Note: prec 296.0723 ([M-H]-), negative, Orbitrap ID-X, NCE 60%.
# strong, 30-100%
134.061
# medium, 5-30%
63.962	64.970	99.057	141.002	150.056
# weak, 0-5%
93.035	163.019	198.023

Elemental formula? C12H15N3O4S
Which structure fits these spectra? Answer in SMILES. N1CCN(S(=O)(=O)c2cccc(C(=O)NC)c2)CC1=O
